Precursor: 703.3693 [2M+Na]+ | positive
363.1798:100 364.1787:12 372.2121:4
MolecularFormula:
C19H24N4O2
Which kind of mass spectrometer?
Bruker timsTOF Pro 2
Which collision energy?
stepped 20/40/60 eV
CCS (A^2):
267.5
